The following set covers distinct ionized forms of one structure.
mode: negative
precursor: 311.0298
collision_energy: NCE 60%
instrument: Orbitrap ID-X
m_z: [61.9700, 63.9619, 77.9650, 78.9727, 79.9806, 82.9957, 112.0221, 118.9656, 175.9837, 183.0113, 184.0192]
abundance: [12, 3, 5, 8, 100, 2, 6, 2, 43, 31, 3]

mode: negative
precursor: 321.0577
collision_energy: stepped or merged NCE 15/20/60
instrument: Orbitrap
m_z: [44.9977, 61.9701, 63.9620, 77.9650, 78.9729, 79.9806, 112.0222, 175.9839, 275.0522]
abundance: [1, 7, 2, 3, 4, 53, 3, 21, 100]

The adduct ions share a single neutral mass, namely 276.0604 from 311.0298 as [M+Cl]-, 276.0595 from 321.0577 as [M+HCOO]-.
FORMULA	C10H16N2O3S2
FRAGMENTS	from the [M+HCOO]- precursor, 275.0522 C10H15N2O3S2-, 175.9839 C5H6NO2S2-, 79.9806 H2NO2S-, 78.9729 HNO2S-, 61.9701 NOS-
SMILES	CCC(C)NC(=O)c1cc(S(N)(=O)=O)c(C)s1
